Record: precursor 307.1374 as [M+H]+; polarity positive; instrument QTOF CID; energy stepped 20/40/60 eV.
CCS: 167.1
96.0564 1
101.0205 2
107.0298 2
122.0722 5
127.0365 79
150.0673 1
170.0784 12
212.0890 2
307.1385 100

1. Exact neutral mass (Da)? 306.1292
2. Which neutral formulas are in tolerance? C12H17F3N4O2 (-0.8 ppm), C15H16F2N4O (+3.0 ppm), C11H21F3O6 (+3.6 ppm), C10H16F6N4 (+7.2 ppm); 32 CHNOPSFCl formulas within 10 ppm
3. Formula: C15H16F2N4O
4. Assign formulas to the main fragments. 170.0784 C9H10F2N+, 127.0365 C7H5F2+
5. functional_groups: amide; benzene ring; aryl fluoride
6. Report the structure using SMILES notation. CN(Cc1c(F)cccc1F)C(=O)C1CCc2nncn2C1
